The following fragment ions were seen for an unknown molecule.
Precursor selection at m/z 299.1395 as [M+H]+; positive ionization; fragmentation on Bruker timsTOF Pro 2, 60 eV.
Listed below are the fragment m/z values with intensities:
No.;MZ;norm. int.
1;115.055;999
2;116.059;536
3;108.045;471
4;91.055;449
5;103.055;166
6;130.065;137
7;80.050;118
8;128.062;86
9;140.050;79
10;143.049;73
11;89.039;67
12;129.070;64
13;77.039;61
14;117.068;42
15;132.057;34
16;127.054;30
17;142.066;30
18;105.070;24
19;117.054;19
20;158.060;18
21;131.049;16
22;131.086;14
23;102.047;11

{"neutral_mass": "298.1317", "formula": "C17H18N2O3", "rdbe": "10", "smiles": "O(C)C(=O)c1cccc2c1CCN(C(=O)c1c[nH]cc1C)C2"}
